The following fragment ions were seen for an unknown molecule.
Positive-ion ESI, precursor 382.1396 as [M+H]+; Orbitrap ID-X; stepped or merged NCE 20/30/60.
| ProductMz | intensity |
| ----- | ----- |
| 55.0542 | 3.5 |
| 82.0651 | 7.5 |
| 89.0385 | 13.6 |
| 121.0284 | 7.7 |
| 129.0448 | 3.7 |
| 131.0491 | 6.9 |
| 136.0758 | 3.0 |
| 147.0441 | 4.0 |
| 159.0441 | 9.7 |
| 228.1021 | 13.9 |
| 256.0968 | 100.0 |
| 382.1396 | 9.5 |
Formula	C20H19N3O5
Smiles	N1(C(=O)c2cc(=O)c3ccccc3o2)CCCC(Oc2cncc(OC)n2)C1
